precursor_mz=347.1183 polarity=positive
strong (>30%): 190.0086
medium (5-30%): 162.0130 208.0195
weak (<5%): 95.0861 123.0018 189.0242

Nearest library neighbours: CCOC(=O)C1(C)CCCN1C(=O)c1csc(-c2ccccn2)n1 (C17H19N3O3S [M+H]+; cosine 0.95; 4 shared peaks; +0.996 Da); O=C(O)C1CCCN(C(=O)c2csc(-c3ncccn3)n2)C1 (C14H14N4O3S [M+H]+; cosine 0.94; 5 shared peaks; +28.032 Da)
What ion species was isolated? [M+H]+
What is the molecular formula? C16H18N4O3S
Output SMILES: O=C(O)CCC1CCCCN1C(=O)c1csc(-c2ncccn2)n1
Instrument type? Bruker timsTOF Pro 2
Which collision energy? 40 eV
CCS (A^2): 177.4
